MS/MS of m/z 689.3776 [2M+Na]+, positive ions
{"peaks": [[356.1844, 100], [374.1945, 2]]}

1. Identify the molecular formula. C19H27NO4
2. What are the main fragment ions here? 356.1844 C19H27NNaO4+
3. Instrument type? Bruker timsTOF Pro 2
4. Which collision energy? 40 eV
5. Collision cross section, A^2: 282.3
